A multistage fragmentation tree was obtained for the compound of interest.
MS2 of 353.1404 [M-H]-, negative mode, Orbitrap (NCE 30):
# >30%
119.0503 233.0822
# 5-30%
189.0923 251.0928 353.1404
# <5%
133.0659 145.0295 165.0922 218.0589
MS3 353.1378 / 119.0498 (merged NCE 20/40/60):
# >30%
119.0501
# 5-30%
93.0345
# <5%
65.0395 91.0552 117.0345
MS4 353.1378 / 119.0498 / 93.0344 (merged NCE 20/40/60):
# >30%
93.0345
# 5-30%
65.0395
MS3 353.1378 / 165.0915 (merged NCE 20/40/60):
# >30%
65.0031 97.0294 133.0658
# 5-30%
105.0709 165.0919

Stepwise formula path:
C21H21O5-, minus C13H14O4 gives C8H7O-, minus C2H2 gives C6H5O-
C21H21O5-, minus C11H8O3 gives C10H13O2-
- Which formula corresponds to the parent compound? C21H22O5
- So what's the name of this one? Isoxanthohumol(Sophora)
- Deduced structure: CC(C)=CCc1c(O)cc(OC)c2c1OC(c1ccc(O)cc1)CC2=O
